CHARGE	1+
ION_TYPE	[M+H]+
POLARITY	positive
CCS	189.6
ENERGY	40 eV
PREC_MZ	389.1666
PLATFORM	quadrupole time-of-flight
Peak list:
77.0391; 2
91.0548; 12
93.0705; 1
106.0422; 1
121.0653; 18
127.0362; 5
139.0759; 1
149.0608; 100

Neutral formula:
C21H22F2N2O3
Propose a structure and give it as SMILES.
C1CN(C(=O)c2ccc(C)c(OC)c2)CCN1C(=O)Cc1ccc(F)c(F)c1
